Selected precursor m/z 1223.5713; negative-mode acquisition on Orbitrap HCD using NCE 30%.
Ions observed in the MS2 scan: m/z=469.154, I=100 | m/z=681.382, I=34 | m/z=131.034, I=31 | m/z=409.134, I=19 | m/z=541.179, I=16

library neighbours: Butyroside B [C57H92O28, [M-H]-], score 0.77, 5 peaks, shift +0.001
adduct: [M-H]-
formula: C57H92O28
